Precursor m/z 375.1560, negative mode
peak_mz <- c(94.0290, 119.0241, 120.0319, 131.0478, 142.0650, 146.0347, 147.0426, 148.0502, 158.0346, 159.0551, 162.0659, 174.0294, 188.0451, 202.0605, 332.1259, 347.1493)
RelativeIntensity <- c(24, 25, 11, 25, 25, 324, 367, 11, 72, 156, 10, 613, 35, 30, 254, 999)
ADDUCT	[M-H]-
NEUTRAL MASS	376.1648
FORMULA	C20H20N6O2
SMILES	COc1ccc(NC(=O)CCCc2c[nH]c3ccccc23)cc1-n1cnnn1
INSTRUMENT	Orbitrap ID-X
COLLISION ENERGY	merged NCE 15/20/60
